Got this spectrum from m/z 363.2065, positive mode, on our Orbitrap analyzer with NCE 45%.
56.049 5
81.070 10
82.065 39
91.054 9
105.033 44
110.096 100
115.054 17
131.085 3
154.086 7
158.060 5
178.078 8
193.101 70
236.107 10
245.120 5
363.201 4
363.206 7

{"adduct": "[M+H]+", "formula": "C23H26N2O2", "diagnostic_ions": "91.054 = benzyl/tropylium", "groups": "tertiary amine, carbamate, benzene ring, piperidine", "smiles": "O=C(OC1CN2CCC1CC2)N1CCc2ccccc2C1c1ccccc1", "name": "Solifenacin"}
